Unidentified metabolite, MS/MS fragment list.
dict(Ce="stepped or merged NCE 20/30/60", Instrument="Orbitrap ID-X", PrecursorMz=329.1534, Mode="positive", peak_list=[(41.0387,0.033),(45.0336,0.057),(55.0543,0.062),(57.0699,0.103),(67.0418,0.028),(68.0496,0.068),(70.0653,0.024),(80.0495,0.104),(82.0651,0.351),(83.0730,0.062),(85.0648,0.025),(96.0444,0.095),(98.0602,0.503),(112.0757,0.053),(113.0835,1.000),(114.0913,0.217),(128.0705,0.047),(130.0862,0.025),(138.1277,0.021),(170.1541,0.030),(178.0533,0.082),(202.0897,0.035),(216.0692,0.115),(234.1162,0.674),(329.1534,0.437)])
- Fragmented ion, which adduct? [M+H]+
- What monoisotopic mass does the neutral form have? 328.1457
- Assign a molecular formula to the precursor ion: C15H25N2O4S+
- What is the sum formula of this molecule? C15H24N2O4S
- Hydrogen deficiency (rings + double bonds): 5
- What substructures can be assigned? methoxy, sulfonamide, pyridine, pyrrolidine
- What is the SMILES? COC1CC(COc2cccnc2)N(S(=O)(=O)CC(C)C)C1
